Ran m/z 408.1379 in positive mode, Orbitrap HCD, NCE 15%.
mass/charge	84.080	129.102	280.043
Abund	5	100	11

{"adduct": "[M+H]+", "formula": "C22H21N3O3S", "fragments": "280.043 C16H10NO2S+; 129.102 C6H13N2O+; 84.080 C5H10N+", "rdbe": "14", "class": "Organoheterocyclic compounds > Benzothiophenes > 1-benzothiophenes", "name": "ANA-12", "smiles": "c1cccc(NC(=O)c2cc3ccccc3s2)c1C(=O)NC1CCCCNC1=O"}
